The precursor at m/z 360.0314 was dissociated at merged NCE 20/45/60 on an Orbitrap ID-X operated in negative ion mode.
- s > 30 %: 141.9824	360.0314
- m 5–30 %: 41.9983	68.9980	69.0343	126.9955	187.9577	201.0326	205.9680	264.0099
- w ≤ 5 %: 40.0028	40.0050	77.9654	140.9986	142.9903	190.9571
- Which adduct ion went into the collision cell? [M-H]-
- State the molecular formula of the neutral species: C14H16ClNO6S
- Groups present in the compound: amide, methoxy, sulfonamide, benzene ring, aryl chloride
- SMILES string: COCCOc1ccc(Cl)cc1S(=O)(=O)NC(=O)C1=COCC1
